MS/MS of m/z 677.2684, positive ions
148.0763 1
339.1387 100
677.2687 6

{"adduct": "[2M+H]+", "formula": "C16H22N2O4S", "name": "4-{[2-(cyclopropanesulfonyl)-2-methylpropanamido]methyl}-N-methylbenzamide", "smiles": "CNC(=O)c1ccc(CNC(=O)C(C)(C)S(=O)(=O)C2CC2)cc1", "instrument": "Bruker timsTOF Pro 2", "collision_energy": "20 eV", "ccs": "243.2"}
